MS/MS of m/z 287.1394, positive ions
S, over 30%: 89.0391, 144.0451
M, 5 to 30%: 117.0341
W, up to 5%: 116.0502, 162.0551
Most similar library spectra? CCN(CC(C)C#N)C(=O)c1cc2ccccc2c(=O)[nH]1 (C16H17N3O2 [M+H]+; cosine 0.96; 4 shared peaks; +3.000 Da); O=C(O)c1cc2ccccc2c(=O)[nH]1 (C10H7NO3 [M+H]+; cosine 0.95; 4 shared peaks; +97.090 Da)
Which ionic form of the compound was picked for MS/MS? [M+H]+
Molecular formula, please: C16H18N2O3
Parent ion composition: C16H19N2O3+
2D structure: CC1CN(C(=O)c2cc3ccccc3c(=O)[nH]2)CC(C)O1
MS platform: Bruker timsTOF Pro 2
CE: 60 eV
Collision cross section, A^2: 166.0
